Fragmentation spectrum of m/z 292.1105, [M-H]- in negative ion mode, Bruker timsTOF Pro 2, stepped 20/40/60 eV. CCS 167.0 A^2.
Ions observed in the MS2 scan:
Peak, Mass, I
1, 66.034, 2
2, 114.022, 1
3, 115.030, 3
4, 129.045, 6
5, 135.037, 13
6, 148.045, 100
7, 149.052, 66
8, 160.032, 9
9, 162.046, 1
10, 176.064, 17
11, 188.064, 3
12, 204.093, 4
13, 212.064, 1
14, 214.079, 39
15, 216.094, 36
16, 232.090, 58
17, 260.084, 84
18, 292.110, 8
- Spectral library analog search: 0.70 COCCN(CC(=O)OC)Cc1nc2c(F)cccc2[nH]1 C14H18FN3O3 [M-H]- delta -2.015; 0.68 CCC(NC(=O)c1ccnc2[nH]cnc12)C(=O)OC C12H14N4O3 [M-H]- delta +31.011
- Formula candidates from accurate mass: C6H18ClF2N7O2 (-0.3 ppm), C14H16FN3O3 (+0.7 ppm), C11H21Cl2N5 (+1.3 ppm), C13H21ClFNO3 (-5.5 ppm); 28 CHNOPSFCl formulas within 10 ppm
- Determine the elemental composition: C14H16FN3O3
- Elucidated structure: COC(=O)C1CC(O)CN1Cc1nc2c(F)cccc2[nH]1
